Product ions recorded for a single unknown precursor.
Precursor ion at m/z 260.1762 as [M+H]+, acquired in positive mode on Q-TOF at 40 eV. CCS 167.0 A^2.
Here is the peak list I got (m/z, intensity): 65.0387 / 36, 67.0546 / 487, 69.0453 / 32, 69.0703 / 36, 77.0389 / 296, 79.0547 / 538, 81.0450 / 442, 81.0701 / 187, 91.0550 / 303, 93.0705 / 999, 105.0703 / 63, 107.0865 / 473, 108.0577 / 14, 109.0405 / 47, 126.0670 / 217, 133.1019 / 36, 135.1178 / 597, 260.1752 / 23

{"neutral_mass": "259.1685", "formula": "C15H21N3O", "groups": "amide, pyrazole", "smiles": "O=C(Cn1cccn1)NC1CC2CC1C1CCCC21"}
